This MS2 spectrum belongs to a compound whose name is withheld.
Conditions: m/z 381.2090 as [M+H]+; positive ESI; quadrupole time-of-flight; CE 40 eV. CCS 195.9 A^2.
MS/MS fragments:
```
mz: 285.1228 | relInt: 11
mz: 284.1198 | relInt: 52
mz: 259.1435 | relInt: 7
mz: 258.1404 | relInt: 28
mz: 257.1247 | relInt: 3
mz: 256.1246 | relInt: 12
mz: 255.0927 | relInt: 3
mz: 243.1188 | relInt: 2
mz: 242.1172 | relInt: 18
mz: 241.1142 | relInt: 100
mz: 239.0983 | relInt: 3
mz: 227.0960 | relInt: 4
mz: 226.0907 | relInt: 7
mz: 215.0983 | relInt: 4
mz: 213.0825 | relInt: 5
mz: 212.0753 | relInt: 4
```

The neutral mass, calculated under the [M+H]+ assumption, is 381.2090 - 1.0073 = 380.2017 Da.
Got 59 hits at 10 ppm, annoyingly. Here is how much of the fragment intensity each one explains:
C22H25FN4O +1.3 ppm, 89%
C15H33N4O3PS +1.6 ppm, 84%
C12H23F3N10O +2.3 ppm, 89%
Tied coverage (C22H25FN4O / C12H23F3N10O). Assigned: C22H25FN4O | +1.3 ppm | RDBE 12
Fragment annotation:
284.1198 C16H15FN3O+, loss of C6H11N
258.1404 C15H17FN3+, loss of C7H9NO
256.1246 C15H15FN3+, loss of C7H11NO
255.0927 C15H12FN2O+, loss of C7H14N2
241.1142 C15H14FN2+, loss of C7H12N2O
226.0907 C14H11FN2+, loss of C8H15N2O
215.0983 C13H12FN2+, loss of C9H14N2O
213.0825 C13H10FN2+, loss of C9H16N2O
212.0753 C13H9FN2+, loss of C9H17N2O
Substructure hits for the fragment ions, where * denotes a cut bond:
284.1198 *C(=O)N1CCC(c2nccc(-c3ccc(F)cc3)n2)CC1
258.1404 *N1CCC(c2nccc(-c3ccc(F)cc3)n2)CC1
256.1246 *N1CCC(c2nccc(-c3ccc(F)cc3)n2)CC1
241.1142 *CCC(CC*)c1nccc(-c2ccc(F)cc2)n1
Hence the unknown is O=C(NC1CC=CCC1)N1CCC(c2nccc(-c3ccc(F)cc3)n2)CC1, corresponding to C22H25FN4O.
